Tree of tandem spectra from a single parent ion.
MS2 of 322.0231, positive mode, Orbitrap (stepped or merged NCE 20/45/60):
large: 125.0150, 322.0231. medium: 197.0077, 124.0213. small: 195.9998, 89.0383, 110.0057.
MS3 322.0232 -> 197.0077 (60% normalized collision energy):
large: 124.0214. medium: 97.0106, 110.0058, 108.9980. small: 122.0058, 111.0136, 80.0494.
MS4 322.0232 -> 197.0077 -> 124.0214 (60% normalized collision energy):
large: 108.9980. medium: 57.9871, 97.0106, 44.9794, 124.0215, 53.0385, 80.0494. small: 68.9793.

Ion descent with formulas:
C14H13ClN3S2+ -(C7H6Cl)-> C7H7N3S2+
1. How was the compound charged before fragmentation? [M+H]+
2. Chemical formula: C14H12ClN3S2
3. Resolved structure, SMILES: c1(Cl)ccccc1CSc1nnc(-c2cccs2)n1C
